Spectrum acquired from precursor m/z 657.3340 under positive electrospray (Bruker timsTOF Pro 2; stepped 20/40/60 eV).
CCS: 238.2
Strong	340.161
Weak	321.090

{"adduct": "[2M+Na]+", "formula": "C15H22F3N3O"}
